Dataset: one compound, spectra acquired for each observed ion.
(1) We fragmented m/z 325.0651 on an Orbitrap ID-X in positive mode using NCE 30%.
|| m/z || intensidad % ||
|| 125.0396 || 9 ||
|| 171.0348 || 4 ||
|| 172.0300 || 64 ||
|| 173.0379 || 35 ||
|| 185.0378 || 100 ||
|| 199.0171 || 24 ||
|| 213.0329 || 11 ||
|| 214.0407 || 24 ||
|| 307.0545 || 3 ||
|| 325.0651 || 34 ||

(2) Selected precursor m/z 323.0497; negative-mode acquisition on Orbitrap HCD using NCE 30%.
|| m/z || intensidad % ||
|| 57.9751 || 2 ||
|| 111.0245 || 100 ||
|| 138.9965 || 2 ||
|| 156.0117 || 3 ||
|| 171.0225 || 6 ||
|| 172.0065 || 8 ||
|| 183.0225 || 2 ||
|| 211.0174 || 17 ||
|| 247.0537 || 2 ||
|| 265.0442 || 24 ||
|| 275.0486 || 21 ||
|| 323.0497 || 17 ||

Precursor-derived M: 324.0578 from 325.0651 as [M+H]+, 324.0570 from 323.0497 as [M-H]-.
{"formula": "C14H13FN2O4S", "fragments": "from the [M-H]- precursor, 275.0486 C13H11N2O3S-; 265.0442 C12H10FN2O2S-; 211.0174 C8H7N2O3S-; 171.0225 C6H7N2O2S-; 156.0117 C6H6NO2S-", "smiles": "c1ccc(OCC(=O)Nc2nc(C)c(C(=O)OC)s2)c(F)c1"}
